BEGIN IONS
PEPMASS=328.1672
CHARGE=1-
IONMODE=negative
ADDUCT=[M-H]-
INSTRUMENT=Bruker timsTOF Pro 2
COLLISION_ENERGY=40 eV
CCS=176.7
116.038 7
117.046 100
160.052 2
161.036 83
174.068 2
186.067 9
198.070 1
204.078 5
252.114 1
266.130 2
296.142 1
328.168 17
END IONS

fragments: 186.067 C10H8N3O-; 117.046 C7H5N2-; 116.038 C7H4N2-
formula: C18H23N3O3
rdbe: 9
smiles: COC1CCCC1C1COCCN1C(=O)c1cccc2[nH]cnc12
